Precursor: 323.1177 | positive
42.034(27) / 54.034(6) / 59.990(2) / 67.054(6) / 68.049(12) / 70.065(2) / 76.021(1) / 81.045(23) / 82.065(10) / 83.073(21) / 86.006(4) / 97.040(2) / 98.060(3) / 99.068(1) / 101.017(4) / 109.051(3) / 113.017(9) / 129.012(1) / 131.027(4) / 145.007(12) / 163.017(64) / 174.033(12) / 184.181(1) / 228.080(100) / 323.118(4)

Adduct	[M+H]+
Neutral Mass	322.1100
Candidate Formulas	C14H18N4O3S (+1.4 ppm), C9H13F3N8O2 (-2.9 ppm), C12H20FN2O5P (+3.2 ppm); 28 CHNOPSFCl formulas within 5 ppm
Formula	C14H18N4O3S
Fragments	228.080 C9H14N3O2S+, 174.033 C5H8N3O2S+, 83.073 C5H9N+, 81.045 C4H5N2+, 42.034 C2H4N+
Smiles	Cn1cnc(S(=O)(=O)N2CCCC(Oc3ccncc3)C2)c1
Instrument	Orbitrap ID-X, MSn scans merged into one pseudo-MS2
Collision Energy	NCE 15/20/40/60 merged
